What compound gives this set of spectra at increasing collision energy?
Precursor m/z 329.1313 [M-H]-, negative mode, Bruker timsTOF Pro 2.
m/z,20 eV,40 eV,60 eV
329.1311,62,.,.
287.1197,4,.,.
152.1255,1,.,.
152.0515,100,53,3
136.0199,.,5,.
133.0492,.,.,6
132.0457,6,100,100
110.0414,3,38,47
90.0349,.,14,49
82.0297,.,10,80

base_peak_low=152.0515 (C8H7FNO-); base_peak_high=132.0457 (C8H6NO-)
Propose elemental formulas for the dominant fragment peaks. 152.0515 C8H7FNO-; 132.0457 C8H6NO-; 110.0414 C6H5FN-; 90.0349 C6H4N-
Empirical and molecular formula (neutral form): C18H19FN2O3
In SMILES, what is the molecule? COC(C)c1cccc(NC(=O)c2cc(NC(C)=O)ccc2F)c1
